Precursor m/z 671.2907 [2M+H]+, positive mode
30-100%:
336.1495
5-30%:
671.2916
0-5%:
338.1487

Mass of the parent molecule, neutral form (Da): 335.1416
From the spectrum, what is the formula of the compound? C15H21N5O2S
Best-matching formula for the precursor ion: C30H43N10O4S2+
Which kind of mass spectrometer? Bruker timsTOF Pro 2
CE: 20 eV
CCS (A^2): 235.2
